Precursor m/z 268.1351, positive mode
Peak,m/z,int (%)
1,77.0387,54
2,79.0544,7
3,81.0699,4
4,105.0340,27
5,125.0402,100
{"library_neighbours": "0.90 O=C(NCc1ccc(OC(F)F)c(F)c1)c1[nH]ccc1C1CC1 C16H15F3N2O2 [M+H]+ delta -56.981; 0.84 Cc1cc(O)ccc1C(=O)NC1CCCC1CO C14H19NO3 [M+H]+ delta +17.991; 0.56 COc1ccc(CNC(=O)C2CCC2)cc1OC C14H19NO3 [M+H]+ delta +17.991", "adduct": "[M+H]+", "neutral_mass": "267.1271", "formula": "C14H18FNO3", "precursor_ion": "C14H19FNO3+", "fragments": "125.0402 C7H6FO+, 105.0340 C7H5O+, 77.0387 C6H5+", "smiles": "O=C(Cc1ccc(O)c(F)c1)NCC1CCCOC1", "instrument": "Bruker timsTOF Pro 2", "collision_energy": "60 eV", "ccs": "162.9"}
